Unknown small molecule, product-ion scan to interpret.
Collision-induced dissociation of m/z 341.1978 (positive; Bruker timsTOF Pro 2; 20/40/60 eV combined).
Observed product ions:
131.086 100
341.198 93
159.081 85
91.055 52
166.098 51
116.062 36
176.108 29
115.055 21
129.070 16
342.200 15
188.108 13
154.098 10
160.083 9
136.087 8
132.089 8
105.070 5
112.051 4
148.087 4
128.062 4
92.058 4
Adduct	[M+H]+
Formula	C19H24N4O2
Smiles	Cc1ccc(C2CC2)c(C(=O)NCC2CCOC2c2nnc(C)[nH]2)c1
